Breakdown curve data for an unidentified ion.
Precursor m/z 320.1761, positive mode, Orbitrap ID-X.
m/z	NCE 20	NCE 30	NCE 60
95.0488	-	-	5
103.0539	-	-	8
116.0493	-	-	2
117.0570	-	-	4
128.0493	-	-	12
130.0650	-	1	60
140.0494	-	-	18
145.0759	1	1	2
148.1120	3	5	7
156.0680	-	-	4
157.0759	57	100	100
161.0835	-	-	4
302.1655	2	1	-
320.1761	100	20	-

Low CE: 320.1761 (C20H22N3O+) most intense. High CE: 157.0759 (C10H9N2+) most intense.
1. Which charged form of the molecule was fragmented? [M+H]+
2. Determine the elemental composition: C20H21N3O
3. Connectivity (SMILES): Cc1cc(C)c(NC(=O)Cn2ccc(-c3ccccc3)n2)c(C)c1
4. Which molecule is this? N-mesityl-2-(3-phenyl-1H-pyrazol-1-yl)acetamide
